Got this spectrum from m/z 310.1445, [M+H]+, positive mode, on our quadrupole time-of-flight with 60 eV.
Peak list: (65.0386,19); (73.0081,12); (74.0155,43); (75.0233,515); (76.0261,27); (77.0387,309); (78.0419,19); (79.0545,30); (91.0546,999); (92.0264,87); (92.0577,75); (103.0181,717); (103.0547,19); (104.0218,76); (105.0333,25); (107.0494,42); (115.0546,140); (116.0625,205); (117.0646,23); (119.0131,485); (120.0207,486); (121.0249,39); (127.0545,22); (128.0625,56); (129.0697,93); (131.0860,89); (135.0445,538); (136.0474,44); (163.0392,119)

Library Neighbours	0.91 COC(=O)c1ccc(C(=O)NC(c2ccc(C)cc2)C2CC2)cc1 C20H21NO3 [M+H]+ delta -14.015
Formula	C19H19NO3
Diagnostic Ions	91.0546 = benzyl/tropylium; 77.0387 = phenyl
Smiles	c1ccccc1C(NC(=O)c1ccc(C(=O)OC)cc1)C1CC1
